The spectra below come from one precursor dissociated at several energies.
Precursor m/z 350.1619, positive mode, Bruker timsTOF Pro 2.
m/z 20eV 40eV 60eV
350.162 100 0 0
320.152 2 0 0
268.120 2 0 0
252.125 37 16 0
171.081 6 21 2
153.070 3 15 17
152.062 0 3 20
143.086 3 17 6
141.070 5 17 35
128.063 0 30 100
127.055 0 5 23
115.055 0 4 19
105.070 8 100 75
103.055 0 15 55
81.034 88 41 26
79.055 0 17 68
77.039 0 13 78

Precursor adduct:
[M+H]+
Formula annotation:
C19H19N5O2
Structure, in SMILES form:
Cn1ncc2c(NCc3cccc(COCc4ccco4)c3)ncnc21
